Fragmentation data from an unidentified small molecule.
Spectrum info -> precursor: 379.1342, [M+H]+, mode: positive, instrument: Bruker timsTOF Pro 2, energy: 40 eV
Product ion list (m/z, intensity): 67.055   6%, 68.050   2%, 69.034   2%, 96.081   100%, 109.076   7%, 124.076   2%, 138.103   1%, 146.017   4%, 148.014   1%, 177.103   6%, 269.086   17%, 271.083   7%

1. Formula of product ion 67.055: C5H7+
2. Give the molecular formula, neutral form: C18H20ClFN4O2
3. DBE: 10
4. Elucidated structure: C1CCCC1(NCC(=O)Nc1ccc(F)cc1Cl)c1noc(C2CC2)n1
5. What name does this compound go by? N-(2-chloro-4-fluorophenyl)-2-{[1-(5-cyclopropyl-1,2,4-oxadiazol-3-yl)cyclopentyl]amino}acetamide
